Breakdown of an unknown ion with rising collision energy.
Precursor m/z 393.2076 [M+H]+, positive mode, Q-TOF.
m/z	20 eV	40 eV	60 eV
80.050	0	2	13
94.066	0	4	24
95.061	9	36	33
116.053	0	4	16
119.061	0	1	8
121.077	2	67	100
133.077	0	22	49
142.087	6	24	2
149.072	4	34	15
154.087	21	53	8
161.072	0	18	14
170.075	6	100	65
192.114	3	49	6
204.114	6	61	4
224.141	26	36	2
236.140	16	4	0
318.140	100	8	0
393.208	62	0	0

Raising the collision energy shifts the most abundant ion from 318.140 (C15H20N5OS+) to 121.077 (C7H9N2+).
State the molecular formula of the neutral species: C18H28N6O2S
Structure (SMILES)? COCCN1C(=O)CC(CNc2nc(C(C)(C)C)ns2)C1c1cnn(C)c1
